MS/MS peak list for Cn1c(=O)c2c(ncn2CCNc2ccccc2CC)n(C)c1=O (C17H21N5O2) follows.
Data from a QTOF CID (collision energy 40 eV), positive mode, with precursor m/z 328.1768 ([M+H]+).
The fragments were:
high | 207.088
mid | 95.061,119.073,120.081,122.072,148.113,150.067,163.098
Ion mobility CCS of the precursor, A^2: 178.7
